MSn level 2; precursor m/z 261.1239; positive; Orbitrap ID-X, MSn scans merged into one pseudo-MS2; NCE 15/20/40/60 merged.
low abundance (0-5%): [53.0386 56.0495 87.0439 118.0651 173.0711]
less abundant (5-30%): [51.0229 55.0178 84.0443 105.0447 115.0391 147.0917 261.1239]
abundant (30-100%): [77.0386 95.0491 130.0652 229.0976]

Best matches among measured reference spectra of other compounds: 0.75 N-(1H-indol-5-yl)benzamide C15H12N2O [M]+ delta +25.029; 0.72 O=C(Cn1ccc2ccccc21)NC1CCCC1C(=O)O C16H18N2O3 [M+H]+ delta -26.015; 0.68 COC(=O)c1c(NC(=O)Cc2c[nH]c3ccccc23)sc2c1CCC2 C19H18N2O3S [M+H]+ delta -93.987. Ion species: [M+H]+. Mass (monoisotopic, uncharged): 260.1161. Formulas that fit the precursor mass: C9H19F3N2OS (-1.5 ppm), C14H16N2O3 (+2.0 ppm), C11H17FN2O4 (-2.4 ppm), C12H18F2N2S (+2.9 ppm), C11H20ClF3O (+4.4 ppm); 9 CHNOPSFCl formulas within 5 ppm. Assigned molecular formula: C14H16N2O3. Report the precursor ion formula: C14H17N2O3+. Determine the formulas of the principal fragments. 229.0976 C13H13N2O2+, 147.0917 C9H11N2+, 130.0652 C9H8N+, 115.0391 C5H7O3+, 105.0447 C6H5N2+, 84.0443 C4H6NO+, 77.0386 C6H5+, 55.0178 C3H3O+. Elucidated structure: COC(=O)CCC(=O)N1CCC(c2ccccc2)=N1.
